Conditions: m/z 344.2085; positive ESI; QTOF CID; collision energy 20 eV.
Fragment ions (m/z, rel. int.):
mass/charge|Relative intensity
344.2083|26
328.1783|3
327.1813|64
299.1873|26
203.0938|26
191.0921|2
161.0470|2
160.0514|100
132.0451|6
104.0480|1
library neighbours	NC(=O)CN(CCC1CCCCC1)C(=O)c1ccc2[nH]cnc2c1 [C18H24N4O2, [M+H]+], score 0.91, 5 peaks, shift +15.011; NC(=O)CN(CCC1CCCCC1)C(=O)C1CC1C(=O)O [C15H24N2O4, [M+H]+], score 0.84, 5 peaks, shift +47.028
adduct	[M+H]+
candidate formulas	C18H25N5O2 (+1.2 ppm), C18H33NOS2 (+2.5 ppm), C13H26ClN9 (+3.7 ppm), C16H24F3N5 (+8.3 ppm); 28 CHNOPSFCl formulas within 10 ppm
formula	C18H25N5O2
precursor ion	C18H26N5O2+
fragments	327.1813 C18H23N4O2+; 299.1873 C17H23N4O+; 203.0938 C10H11N4O+; 160.0514 C8H6N3O+
name	2-[N-(2-cyclohexylethyl)-1-(1-methyl-1H-1,2,3-benzotriazol-5-yl)formamido]acetamide
smiles	Cn1nnc2cc(C(=O)N(CCC3CCCCC3)CC(N)=O)ccc21
